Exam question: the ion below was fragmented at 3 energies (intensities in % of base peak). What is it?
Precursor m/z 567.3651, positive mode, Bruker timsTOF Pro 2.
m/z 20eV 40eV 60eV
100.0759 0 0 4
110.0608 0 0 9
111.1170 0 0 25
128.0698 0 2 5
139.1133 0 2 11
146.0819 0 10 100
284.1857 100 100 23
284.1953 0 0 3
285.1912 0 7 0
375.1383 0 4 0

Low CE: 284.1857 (C15H26NO4+) most intense. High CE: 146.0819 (C6H12NO3+) most intense.
Q: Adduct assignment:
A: [2M+H]+
Q: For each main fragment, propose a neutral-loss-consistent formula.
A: 284.1857 C15H26NO4+; 146.0819 C6H12NO3+; 139.1133 C9H15O+; 111.1170 C8H15+
Q: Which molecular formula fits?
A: C15H25NO4
Q: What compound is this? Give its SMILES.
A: O=C(CC1CCCCCC1)N1CCC(O)(C(=O)O)CC1
